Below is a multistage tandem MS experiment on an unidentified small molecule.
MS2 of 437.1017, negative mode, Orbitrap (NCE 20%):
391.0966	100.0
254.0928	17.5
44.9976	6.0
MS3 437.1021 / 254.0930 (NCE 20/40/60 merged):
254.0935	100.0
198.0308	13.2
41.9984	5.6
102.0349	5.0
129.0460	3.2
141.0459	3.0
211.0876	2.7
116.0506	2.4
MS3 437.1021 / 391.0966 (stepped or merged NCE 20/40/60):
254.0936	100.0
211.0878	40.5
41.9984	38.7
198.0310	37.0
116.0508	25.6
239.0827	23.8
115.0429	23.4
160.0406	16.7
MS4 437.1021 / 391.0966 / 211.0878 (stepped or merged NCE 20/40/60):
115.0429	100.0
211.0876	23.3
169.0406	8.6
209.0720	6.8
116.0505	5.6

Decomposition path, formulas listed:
C22H18ClN4O4-, minus CH2O2 gives C21H16ClN4O2-, minus C8H5ClN2O gives C13H11N2O-
Q: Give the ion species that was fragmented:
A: [M+HCOO]-
Q: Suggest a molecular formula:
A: C21H17ClN4O2
Q: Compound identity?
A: 4-{2-[3-(3-CHLOROPHENYL)-1,2,4-OXADIAZOL-5-YL]PYRROLIDINE-1-CARBONYL}-1H-INDOLE
Q: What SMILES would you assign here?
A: Clc1cccc(-c2noc(C3CCCN3C(=O)c3cccc4[nH]ccc34)n2)c1
